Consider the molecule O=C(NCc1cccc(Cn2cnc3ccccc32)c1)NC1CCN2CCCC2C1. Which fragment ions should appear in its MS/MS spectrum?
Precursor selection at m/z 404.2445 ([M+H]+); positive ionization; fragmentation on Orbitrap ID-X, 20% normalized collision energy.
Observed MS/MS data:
tall (>30%)	141.1386; 404.2448
medium (5-30%)	124.1121; 264.1134
short (<5%)	167.1180; 238.1343
